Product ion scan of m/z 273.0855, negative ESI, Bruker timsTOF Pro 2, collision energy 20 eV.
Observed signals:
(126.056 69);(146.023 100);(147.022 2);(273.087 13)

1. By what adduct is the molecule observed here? [M-H]-
2. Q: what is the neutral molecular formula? C12H13F3N2O2
3. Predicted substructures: amide; alcohol; pyridine; trifluoromethyl
4. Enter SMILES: O=C(NCC(O)C1CC1)c1cccnc1C(F)(F)F
